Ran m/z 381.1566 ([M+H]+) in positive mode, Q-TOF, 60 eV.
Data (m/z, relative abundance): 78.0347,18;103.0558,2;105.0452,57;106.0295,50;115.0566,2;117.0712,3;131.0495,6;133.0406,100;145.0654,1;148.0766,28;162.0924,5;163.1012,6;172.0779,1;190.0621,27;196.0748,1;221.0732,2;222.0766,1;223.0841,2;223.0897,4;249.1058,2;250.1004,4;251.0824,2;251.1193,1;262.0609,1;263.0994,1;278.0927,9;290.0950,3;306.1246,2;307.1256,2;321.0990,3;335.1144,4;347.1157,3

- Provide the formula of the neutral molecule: C20H20N4O4
- Give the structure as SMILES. CC1CCN(C(=O)c2ccc3c(=O)n(C)c(=O)n(C)c3n2)c2c(O)cccc21
